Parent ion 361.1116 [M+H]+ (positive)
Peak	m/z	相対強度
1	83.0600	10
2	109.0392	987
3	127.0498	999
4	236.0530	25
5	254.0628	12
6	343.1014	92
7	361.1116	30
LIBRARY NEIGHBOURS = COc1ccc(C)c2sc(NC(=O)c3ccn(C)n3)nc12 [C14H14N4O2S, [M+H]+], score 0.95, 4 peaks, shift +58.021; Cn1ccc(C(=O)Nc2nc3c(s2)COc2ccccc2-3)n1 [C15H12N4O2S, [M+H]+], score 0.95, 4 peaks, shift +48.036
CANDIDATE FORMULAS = C20H16N4OS (-0.4 ppm), C11H25ClN4O3S2 (-3.7 ppm), C21H17N2O2P (+4.3 ppm), C10H17N8O5P (-4.5 ppm); 55 CHNOPSFCl formulas within 5 ppm
FORMULA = C20H16N4OS
PRECURSOR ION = C20H17N4OS+
RDBE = 15
GROUPS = amide, benzene ring, pyrazole, thiazole
SMILES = Cn1ccc(C(=O)Nc2nc(-c3ccc(-c4ccccc4)cc3)cs2)n1
INSTRUMENT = Orbitrap ID-X
COLLISION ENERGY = 45% (normalized)
